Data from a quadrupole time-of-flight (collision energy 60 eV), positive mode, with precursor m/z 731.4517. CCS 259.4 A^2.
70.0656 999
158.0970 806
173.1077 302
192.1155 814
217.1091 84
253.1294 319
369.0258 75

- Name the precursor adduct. [2M+H]+
- What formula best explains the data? C21H27N5O
- Deduced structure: Cc1n[nH]c(C)c1C1CCCN1C(=O)NCCc1c[nH]c2cccc(C)c12
